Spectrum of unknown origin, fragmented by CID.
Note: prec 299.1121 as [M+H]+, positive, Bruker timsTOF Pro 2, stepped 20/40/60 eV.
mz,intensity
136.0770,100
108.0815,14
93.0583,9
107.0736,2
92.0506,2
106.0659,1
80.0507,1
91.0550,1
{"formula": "C13H13F3N4O", "smiles": "Cc1cc(C)c(CNc2nccc(C(F)(F)F)n2)c(=O)[nH]1"}
